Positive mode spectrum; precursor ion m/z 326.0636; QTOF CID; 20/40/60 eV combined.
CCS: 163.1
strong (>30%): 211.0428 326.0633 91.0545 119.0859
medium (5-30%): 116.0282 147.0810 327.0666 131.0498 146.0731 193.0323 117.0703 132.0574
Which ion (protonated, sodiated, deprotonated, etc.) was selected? [M+H]+. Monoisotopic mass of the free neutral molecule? 325.0555. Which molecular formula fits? C13H15N3O3S2. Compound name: N,2,2-trimethyl-N-(1,3,4-thiadiazol-2-yl)-2,3-dihydro-1-benzofuran-7-sulfonamide. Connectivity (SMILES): CN(c1nncs1)S(=O)(=O)c1cccc2c1OC(C)(C)C2.
